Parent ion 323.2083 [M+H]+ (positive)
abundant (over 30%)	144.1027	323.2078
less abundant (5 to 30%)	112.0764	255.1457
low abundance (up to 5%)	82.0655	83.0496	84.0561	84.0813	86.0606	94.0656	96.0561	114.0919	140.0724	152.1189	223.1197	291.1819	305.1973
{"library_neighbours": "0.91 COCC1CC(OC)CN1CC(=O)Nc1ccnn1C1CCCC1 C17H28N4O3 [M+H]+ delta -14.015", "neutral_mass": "322.2005", "formula": "C16H26N4O3", "fragments": "291.1819 C15H23N4O2+; 255.1457 C11H19N4O3+; 152.1189 C8H14N3+; 144.1027 C7H14NO2+; 112.0764 C6H10NO+; 86.0606 C4H8NO+; 82.0655 C5H8N+", "neutral_losses": "CH4O (methanol) to 291.1819", "name": "N-(1-cyclopentyl-1H-pyrazol-5-yl)-2-[(2S,4S)-2-(hydroxymethyl)-4-methoxypyrrolidin-1-yl]acetamide", "smiles": "O=C(CN1CC(OC)CC1CO)Nc1ccnn1C1CCCC1", "instrument": "Bruker timsTOF Pro 2", "collision_energy": "20/40/60 eV combined", "ccs": "180.8"}
